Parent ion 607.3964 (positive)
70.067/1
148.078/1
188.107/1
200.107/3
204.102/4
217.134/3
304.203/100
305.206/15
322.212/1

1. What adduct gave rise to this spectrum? [2M+H]+
2. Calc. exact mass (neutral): 303.1947
3. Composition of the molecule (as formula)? C17H25N3O2
4. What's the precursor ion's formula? C34H51N6O4+
5. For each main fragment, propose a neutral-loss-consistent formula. 304.203 C17H26N3O2+; 217.134 C13H17N2O+; 204.102 C12H14NO2+; 200.107 C13H14NO+
6. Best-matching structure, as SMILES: NCC1CCN(C(=O)c2cccc(CN3CCOCC3)c2)C1
7. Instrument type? Bruker timsTOF Pro 2
8. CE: 40 eV
9. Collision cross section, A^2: 243.9
